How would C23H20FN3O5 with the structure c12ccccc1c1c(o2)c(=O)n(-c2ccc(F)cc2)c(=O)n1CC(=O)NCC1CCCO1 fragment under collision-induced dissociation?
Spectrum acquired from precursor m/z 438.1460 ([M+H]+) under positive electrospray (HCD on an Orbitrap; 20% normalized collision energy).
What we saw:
337.0619:100% [C18H10FN2O4+],309.0670:25% [C17H10FN2O3+],190.0499:32%,172.0412:3%,102.0913:2% [C5H12NO+]
